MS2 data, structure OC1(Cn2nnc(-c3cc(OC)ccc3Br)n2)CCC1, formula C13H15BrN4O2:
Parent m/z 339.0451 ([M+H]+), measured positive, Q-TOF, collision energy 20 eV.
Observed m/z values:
148.0635 12
211.9709 35
226.9813 7
254.9881 100
339.0454 7
